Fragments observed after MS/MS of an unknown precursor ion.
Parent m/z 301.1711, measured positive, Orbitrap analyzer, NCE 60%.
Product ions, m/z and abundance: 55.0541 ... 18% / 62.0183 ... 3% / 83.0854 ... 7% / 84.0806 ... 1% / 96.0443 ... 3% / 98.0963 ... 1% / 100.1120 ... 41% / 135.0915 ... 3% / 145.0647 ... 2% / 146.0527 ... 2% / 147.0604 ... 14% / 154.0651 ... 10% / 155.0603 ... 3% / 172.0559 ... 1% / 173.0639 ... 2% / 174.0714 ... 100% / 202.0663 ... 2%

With [M+H]+ as the ion type, we get M = 301.1711 - 1.0073 = 300.1638.
5 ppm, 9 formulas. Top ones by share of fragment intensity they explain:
C18H21FN2O +0.1 ppm, 99%
C8H19F3N8O +1.4 ppm, 94%
C10H25FN4O3S +2.3 ppm, 83%
C15H22F2N2O2 -3.7 ppm, 35%
C21H20N2 +3.9 ppm, 39%
Highest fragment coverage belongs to C18H21FN2O, which deviates by +0.1 ppm and has RDBE 9.
Formulas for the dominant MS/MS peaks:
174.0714 C11H9FN+, loss of C7H13NO
154.0651 C11H8N+, loss of C7H14FNO
100.1120 C6H14N+, loss of C12H8FNO
83.0854 C6H11+, loss of C12H11FN2O
55.0541 C4H7+, loss of C14H15FN2O
Bond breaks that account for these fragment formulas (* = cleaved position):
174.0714 *Cc1cccn1-c1ccc(F)cc1
154.0651 *Cc1cccn1-c1ccc(*)cc1
100.1120 *N1CCCC(C)C1
83.0854 *CCCC(C)C*
Identification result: 2-[1-(4-FLUOROPHENYL)-1H-PYRROL-2-YL]-1-(3-METHYLPIPERIDIN-1-YL)ETHAN-1-ONE (C18H21FN2O) with SMILES CC1CCCN(C(=O)Cc2cccn2-c2ccc(F)cc2)C1.
